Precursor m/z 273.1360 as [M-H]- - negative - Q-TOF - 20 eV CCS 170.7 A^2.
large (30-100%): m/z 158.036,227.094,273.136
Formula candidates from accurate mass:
C6H20ClFN8O (0.0 ppm), C14H18N4O2 (+1.1 ppm), C14H26OS2 (+2.8 ppm); 12 CHNOPSFCl formulas within 10 ppm
Identify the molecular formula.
C14H18N4O2
Inferred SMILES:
CCOC1CCN(C(=O)Nc2cnn3ccccc23)C1
